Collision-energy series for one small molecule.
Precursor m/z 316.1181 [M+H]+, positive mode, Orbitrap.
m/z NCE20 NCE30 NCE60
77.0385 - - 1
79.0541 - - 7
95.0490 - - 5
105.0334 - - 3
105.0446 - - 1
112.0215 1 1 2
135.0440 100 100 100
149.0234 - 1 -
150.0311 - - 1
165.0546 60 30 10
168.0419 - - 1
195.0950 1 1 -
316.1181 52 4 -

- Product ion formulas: 165.0546 C9H9O3+, 135.0440 C8H7O2+
- Which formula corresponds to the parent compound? C17H17NO5
- Structure, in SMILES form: COc1cccc(OC)c1C(=O)NCc1ccc2c(c1)OCO2
